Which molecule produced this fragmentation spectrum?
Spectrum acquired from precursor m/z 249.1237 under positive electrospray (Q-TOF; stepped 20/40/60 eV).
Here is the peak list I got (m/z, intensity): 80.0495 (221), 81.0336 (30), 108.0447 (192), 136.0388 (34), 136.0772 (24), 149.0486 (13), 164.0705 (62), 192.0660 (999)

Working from [M+H]+: M = 249.1237 - 1.0073 = 248.1164 Da.
Searched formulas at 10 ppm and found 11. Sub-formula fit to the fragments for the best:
C13H16N2O3 +1.3 ppm, 100%
C11H18F2N2S +2.2 ppm, 77%
C8H17ClN6O +4.8 ppm, 86%
C7H17N6O2P +5.5 ppm, 100%
C8H16F4N2O2 +6.6 ppm, 65%
Result: C13H16N2O3 (+1.3 ppm, RDBE 7). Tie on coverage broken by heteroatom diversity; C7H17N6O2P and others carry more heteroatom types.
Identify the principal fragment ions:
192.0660 C10H10NO3+, loss of C3H7N
164.0705 C9H10NO2+, loss of C4H7NO
136.0388 C7H6NO2+, loss of C6H11NO
108.0447 C6H6NO+, loss of C7H11NO2
80.0495 C5H6N+, loss of C8H11NO3
Substructures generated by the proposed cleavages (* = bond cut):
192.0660 *C(=O)c1cc(NC(=O)CC)ccc1O
164.0705 *c1cc(NC(=O)CC)ccc1O
108.0447 *Nc1ccc(O)c(*)c1
Which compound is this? N-cyclopropyl-2-hydroxy-5-propanamidobenzamide, C13H16N2O3, SMILES CCC(=O)Nc1ccc(O)c(C(=O)NC2CC2)c1.
